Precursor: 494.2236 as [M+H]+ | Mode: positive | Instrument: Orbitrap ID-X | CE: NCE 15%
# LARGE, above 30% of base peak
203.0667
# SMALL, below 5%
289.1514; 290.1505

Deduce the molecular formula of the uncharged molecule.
C28H29F2N3O3
Any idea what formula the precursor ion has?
C28H30F2N3O3+
Precursor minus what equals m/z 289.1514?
C11H11NO3
Tentative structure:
COC(=O)C(Cc1ccccc1)NC(=O)N1CCN(C(c2ccc(F)cc2)c2ccc(F)cc2)CC1
